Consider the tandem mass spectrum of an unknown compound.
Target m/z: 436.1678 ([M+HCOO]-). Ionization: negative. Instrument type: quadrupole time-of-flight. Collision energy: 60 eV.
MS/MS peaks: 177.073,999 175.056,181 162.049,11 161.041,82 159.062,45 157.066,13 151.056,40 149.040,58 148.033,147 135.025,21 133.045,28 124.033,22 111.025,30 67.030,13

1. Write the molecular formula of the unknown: C23H22FN3O2
2. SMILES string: O=C(NCc1cccc(Cn2ccnc2)c1)C1CC12CCOc1ccc(F)cc12
